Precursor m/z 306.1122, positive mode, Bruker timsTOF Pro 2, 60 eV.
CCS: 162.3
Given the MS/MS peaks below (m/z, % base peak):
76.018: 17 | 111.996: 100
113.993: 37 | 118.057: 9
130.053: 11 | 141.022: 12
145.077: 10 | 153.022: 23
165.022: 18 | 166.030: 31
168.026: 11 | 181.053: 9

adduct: [M+H]+
formula: C14H16ClN5O
smiles: CC(=O)Nc1ccn(C2CCN(c3ncccc3Cl)C2)n1
name: N-{1-[1-(3-chloropyridin-2-yl)pyrrolidin-3-yl]-1H-pyrazol-3-yl}acetamide
